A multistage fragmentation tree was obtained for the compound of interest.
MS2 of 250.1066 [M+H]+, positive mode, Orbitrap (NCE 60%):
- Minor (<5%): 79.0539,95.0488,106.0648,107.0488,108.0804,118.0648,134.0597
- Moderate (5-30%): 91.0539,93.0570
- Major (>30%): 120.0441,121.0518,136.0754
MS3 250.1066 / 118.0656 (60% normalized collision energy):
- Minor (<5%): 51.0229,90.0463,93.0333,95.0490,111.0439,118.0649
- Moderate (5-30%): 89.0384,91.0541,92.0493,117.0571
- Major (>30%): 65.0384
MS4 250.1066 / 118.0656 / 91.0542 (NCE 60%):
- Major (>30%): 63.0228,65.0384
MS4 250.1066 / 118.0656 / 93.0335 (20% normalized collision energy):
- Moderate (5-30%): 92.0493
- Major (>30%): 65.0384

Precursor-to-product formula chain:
C13H16NO4+, minus C5H8O4 gives C8H8N+, minus CHN gives C7H7+
Q: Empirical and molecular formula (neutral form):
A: C13H15NO4
Q: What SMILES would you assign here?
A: COc1ccccc1N1CC(C(=O)O)CCC1=O
